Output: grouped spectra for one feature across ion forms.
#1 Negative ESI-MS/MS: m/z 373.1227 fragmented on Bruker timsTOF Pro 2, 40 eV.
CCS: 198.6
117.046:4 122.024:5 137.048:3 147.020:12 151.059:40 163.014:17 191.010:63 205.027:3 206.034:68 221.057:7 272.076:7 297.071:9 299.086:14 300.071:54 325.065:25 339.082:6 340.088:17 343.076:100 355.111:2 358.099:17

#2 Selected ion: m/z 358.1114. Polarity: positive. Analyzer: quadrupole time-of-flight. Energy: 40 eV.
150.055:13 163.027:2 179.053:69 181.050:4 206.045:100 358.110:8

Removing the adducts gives 374.1300 from 373.1227 as [M-H]-; 374.1307 from 358.1114 as [M+H-NH3]+.
Question: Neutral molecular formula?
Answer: C19H22N2O4S
Question: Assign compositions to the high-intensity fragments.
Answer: from the [M-H]- precursor, 343.076 C17H15N2O4S-; 325.065 C17H13N2O3S-; 300.071 C16H14NO3S-; 206.034 C9H6N2O4-; 151.059 C9H11S-
Question: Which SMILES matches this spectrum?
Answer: COc1cc(NC(=O)c2cc3c(s2)CCCCC3)c(C(N)=O)cc1OC
